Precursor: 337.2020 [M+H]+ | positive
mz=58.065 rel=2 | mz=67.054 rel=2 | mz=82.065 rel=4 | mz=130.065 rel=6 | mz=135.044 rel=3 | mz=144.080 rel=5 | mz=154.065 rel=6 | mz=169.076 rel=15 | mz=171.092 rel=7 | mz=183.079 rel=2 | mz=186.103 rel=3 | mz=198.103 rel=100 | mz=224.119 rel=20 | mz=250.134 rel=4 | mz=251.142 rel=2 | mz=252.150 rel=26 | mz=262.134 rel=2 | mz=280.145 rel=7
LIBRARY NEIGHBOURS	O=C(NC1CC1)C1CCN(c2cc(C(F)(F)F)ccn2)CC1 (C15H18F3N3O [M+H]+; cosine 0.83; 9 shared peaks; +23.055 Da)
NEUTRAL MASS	336.1950
FORMULA	C20H24N4O
FRAGMENTS	252.150 C16H18N3+, 224.119 C14H14N3+, 198.103 C12H12N3+
SMILES	Cc1ccccc1-c1ccc(N2CCC(C(=O)NC3CC3)CC2)nn1
INSTRUMENT	Orbitrap ID-X
COLLISION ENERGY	NCE 60%
